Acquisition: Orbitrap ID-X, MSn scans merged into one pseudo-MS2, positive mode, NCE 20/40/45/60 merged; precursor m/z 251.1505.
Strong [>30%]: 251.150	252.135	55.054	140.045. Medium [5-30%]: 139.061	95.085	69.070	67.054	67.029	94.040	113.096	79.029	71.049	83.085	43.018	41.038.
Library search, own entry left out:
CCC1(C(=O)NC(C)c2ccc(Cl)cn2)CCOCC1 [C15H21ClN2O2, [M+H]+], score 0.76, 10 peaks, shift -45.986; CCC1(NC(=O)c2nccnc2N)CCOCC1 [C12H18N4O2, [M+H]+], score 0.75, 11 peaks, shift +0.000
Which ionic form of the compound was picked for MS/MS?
[M+H]+
Formula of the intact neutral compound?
C12H18N4O2
Loss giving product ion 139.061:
C7H12O
Enter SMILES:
CC(Nc1ccc(C(N)=O)nn1)C1CCOCC1
